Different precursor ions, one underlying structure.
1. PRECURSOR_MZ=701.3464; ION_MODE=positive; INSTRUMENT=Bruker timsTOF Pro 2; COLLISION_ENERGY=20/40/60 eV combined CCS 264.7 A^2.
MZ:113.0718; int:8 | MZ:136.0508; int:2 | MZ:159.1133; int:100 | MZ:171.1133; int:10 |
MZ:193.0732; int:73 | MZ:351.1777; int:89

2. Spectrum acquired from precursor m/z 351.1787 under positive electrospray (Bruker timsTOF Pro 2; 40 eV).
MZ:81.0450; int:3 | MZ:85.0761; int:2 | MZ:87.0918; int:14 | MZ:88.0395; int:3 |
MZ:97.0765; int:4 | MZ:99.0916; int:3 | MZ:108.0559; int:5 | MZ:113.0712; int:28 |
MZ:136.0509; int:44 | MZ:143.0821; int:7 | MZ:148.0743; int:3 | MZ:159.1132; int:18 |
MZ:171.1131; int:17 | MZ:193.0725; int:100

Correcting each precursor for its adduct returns 350.1696 from 701.3464 as [2M+H]+, 350.1714 from 351.1787 as [M+H]+.
{"formula": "C15H22N6O4", "fragments": "from the [2M+H]+ precursor, 351.1777 C15H23N6O4+, 193.0732 C8H9N4O2+, 171.1133 C8H15N2O2+, 159.1133 C7H15N2O2+, 113.0718 C5H9N2O+", "smiles": "Cn1c(=O)c2[nH]c(CN3CCN(C(=O)OCC)CC3)nc2n(C)c1=O", "name": "ethyl 4-[(1,3-dimethyl-2,6-dioxo-2,3,6,7-tetrahydro-1H-purin-8-yl)methyl]piperazine-1-carboxylate"}
